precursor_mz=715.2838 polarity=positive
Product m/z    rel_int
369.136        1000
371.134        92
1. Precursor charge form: [2M+Na]+
2. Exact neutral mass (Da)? 346.1463
3. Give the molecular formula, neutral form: C17H22N4O2S
4. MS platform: Bruker timsTOF Pro 2
5. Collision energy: 20 eV
6. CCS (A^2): 255.7
